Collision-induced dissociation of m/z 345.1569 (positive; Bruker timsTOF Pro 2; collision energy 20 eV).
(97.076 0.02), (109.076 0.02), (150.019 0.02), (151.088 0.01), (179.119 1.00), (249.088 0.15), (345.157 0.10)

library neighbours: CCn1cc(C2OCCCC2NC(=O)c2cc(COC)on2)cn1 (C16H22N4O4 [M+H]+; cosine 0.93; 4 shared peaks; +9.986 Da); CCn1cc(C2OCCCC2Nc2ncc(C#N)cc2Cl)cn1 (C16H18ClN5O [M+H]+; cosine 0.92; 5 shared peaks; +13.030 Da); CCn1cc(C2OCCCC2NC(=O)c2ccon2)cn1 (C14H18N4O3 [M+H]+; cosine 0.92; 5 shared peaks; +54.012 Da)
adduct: [M+H]+
candidate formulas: C17H20N4O4 (+3.4 ppm), C9H25ClN8O2S (-3.9 ppm), C22H20N2O2 (-8.3 ppm), C13H22FN6O2P (-8.6 ppm); 62 CHNOPSFCl formulas within 10 ppm
formula: C17H20N4O4
smiles: CCn1cc(C2OCCCC2NC(=O)c2cccc([N+](=O)[O-])c2)cn1
